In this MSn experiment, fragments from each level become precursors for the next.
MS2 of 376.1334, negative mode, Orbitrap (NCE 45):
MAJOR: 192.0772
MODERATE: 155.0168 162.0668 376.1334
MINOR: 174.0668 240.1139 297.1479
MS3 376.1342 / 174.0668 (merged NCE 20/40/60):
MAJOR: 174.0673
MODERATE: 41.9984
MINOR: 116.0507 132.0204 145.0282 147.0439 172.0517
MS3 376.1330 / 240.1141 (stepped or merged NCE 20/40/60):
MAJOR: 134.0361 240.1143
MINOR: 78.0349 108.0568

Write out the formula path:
C18H22N3O4S-, minus C9H14O3S gives C9H8N3O-
C18H22N3O4S-, minus C4H8O3S gives C14H14N3O-
{"adduct": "[M-H]-", "formula": "C18H23N3O4S", "smiles": "CCc1ccc(S(C)(=O)=O)cc1C(=O)Nc1cc(C2CCOCC2)[nH]n1"}
